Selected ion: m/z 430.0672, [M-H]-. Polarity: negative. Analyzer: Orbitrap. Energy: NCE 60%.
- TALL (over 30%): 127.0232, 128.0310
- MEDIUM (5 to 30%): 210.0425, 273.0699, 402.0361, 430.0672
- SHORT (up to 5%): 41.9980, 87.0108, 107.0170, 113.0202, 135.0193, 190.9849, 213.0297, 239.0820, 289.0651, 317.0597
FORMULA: C20H15F2N3O4S
SMILES: CCN1C(=O)c2cc(S(=O)(=O)Nc3cc(F)ccc3F)ccc2Oc2cccnc21
NAME: N-(2,5-difluorophenyl)-11-ethyl-10-oxo-10,11-dihydropyrido[3,2-b][1,4]benzoxazepine-8-sulfonamide
